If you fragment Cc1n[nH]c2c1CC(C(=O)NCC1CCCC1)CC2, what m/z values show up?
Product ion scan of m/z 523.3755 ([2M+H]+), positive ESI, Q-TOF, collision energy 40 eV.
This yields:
> 30 %: 262.192 [C15H24N3O+]
5–30 %: 163.087 [C9H11N2O+]
≤ 5 %: 135.093 [C8H11N2+]
